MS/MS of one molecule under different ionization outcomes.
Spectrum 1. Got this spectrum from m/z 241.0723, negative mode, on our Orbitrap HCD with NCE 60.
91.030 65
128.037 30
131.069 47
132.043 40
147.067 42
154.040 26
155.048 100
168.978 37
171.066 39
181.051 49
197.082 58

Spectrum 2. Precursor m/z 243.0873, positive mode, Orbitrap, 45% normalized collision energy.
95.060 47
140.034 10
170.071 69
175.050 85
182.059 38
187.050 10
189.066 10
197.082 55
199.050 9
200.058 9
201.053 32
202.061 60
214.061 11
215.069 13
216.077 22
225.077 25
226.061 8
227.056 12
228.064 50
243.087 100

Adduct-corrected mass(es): 242.0796 from 241.0723 as [M-H]-; 242.0800 from 243.0873 as [M+H]+.
Anyone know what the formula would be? C12H10N4O2
Assigned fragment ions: from the [M-H]- precursor, 197.082 C11H9N4-, 181.051 C10H5N4-, 128.037 C8H4N2-
Can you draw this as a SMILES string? c1(C(=O)O)ccn2cc(-c3cnn(C)c3)nc2c1
